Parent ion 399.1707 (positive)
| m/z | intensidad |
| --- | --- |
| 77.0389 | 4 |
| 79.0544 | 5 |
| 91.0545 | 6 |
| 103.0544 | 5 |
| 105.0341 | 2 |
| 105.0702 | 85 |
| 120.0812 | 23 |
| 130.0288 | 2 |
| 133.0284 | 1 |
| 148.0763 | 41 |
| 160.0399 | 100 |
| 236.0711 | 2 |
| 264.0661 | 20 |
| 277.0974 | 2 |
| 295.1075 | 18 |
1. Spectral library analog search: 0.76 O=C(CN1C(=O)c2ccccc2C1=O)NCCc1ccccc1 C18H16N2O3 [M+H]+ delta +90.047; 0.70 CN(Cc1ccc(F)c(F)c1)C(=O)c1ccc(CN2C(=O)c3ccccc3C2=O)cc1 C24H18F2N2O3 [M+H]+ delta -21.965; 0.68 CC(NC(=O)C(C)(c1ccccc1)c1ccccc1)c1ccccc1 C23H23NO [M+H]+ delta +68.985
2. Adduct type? [M+H]+
3. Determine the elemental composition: C25H22N2O3
4. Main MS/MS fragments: 295.1075 C17H15N2O3+, 264.0661 C16H10NO3+, 160.0399 C9H6NO2+, 148.0763 C9H10NO+, 120.0812 C8H10N+, 105.0702 C8H9+, 103.0544 C8H7+, 91.0545 C7H7+
5. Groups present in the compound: amide; imide; benzene ring
6. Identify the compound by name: 4-[(1,3-dioxo-2,3-dihydro-1H-isoindol-2-yl)methyl]-N-methyl-N-(1-phenylethyl)benzamide
7. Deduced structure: CC(c1ccccc1)N(C)C(=O)c1ccc(CN2C(=O)c3ccccc3C2=O)cc1
8. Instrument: Bruker timsTOF Pro 2
9. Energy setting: 40 eV
10. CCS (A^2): 203.0
